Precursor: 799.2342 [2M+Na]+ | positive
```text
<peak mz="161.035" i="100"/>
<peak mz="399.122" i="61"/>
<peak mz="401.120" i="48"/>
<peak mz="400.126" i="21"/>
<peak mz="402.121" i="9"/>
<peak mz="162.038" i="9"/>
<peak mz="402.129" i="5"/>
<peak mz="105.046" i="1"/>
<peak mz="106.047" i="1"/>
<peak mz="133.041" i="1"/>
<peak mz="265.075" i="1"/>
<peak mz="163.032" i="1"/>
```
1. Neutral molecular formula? C18H20N4O4S
2. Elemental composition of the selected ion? C36H40N8NaO8S2+
3. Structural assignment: CC(=O)N1CCc2ccc(S(=O)(=O)N3CCc4c(ncn(C)c4=O)C3)cc21
4. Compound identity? 7-[(1-acetyl-2,3-dihydro-1H-indol-6-yl)sulfonyl]-3-methyl-3H,4H,5H,6H,7H,8H-pyrido[3,4-d]pyrimidin-4-one
5. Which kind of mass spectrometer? Bruker timsTOF Pro 2
6. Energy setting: 20/40/60 eV combined
